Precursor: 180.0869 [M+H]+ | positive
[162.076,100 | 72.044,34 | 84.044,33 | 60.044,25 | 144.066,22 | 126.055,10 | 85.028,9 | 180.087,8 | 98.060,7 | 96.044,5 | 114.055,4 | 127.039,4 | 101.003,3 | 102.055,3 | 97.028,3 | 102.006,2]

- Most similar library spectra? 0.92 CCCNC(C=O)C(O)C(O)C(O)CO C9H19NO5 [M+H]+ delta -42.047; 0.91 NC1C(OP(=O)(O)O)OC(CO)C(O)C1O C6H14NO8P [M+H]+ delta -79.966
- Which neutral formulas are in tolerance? C6H13NO5 (+1.4 ppm), C7H17NS2 (-3.5 ppm)
- What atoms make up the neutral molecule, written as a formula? C6H13NO5
- Key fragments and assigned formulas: 162.076 C6H12NO4+; 144.066 C6H10NO3+; 84.044 C4H6NO+; 72.044 C3H6NO+; 60.044 C2H6NO+
- Which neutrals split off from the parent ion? H2O (water) to 162.076; H4O2 (two waters) to 144.066
- Assigned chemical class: Organic oxygen compounds > Organooxygen compounds > Carbohydrates and carbohydrate conjugates
- NPClassifier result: Carbohydrates > Aminosugars and aminoglycosides > Aminosugars
- Present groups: aldehyde; alcohol; primary amine
- What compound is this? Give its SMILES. NC(C=O)C(O)C(O)C(O)CO
- Which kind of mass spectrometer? Orbitrap ID-X
- Energy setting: 15% (normalized)
